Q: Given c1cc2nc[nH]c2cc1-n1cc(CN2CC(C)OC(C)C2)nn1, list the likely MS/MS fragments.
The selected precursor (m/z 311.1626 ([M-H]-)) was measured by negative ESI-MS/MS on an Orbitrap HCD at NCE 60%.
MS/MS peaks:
Dominant: 116.038 [C7H4N2-],131.049 [C7H5N3-],142.041,155.049,168.057,182.073,183.068 [C10H7N4-] | Intermediate: 156.057,169.065,170.072 | Minor: 92.038,115.030 [C7H3N2-],197.084,209.084,223.100
